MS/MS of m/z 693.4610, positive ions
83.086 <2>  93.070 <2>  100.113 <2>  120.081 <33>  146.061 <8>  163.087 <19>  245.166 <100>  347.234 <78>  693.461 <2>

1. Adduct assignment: [2M+H]+
2. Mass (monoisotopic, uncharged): 346.2256
3. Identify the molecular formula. C20H30N2O3
4. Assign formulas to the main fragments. 347.234 C20H31N2O3+; 245.166 C15H21N2O+; 120.081 C8H10N+
5. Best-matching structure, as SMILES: CC(NC(=O)NCc1ccc(COC2CCOCC2)cc1)C1CCC1
6. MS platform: Bruker timsTOF Pro 2
7. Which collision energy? 20/40/60 eV combined
8. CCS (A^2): 278.7
